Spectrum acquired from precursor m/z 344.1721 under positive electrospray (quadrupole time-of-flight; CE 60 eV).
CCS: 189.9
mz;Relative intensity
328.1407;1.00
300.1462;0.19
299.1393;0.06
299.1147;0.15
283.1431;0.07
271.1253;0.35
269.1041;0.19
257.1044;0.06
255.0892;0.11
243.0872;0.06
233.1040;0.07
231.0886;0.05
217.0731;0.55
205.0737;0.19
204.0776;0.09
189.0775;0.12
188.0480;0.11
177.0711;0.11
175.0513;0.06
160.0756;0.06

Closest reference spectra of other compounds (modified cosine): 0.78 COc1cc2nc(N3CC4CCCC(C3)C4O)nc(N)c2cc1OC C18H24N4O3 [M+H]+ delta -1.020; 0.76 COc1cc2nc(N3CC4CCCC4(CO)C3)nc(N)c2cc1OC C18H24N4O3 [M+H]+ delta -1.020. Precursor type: [M+H]+. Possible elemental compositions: C17H21N5O3 (+1.1 ppm), C12H30ClN5S2 (+5.0 ppm), C14H31ClNO4P (-9.0 ppm), C12H19F2N9O (-9.4 ppm); 42 CHNOPSFCl formulas within 10 ppm. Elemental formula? C17H21N5O3. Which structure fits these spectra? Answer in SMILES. COc1cc2nc(N3CCC4(CNC(=O)C4)C3)nc(N)c2cc1OC.
